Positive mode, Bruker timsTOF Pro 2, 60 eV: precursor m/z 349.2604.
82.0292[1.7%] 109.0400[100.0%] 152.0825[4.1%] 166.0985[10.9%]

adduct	[M+H]+
neutral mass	348.2525
formula	C19H32N4O2
fragments	166.0985 C8H12N3O+, 152.0825 C7H10N3O+, 109.0400 C5H5N2O+
smiles	CC(C)(C)n1ncc(C(=O)N2CCN(C)C3(CCOCC3)CC2)c1C
